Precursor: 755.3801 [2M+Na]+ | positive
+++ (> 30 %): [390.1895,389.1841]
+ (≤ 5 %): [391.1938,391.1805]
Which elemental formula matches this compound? C22H26N2O3. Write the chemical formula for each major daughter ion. 389.1841 C22H26N2NaO3+. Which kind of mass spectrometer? Bruker timsTOF Pro 2. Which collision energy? 60 eV. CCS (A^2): 285.4.
